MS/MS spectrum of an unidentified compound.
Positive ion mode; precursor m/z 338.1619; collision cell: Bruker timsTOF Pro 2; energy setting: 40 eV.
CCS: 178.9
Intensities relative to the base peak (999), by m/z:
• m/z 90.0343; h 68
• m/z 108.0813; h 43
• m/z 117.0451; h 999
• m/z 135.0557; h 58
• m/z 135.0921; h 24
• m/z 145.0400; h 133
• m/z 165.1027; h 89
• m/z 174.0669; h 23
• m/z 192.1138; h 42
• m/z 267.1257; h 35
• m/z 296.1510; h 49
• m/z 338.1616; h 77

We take [M+H]+, so the intact neutral weighs 338.1619 - 1.0073 = 337.1546 Da.
Of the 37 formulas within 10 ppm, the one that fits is C18H19N5O2 (+2.2 ppm, RDBE 12).
Top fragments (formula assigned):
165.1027 C9H13N2O+, loss of C9H7N3O
145.0400 C8H5N2O+, loss of C10H15N3O
135.0557 C7H7N2O+, loss of C11H13N3O
117.0451 C7H5N2+, loss of C11H15N3O2
90.0343 C6H4N+, loss of C12H16N4O2
Taken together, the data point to Cc1nnc(C23CCCC2CN(C(=O)c2ccc(C#N)c(C)n2)C3)o1 (C18H19N5O2).
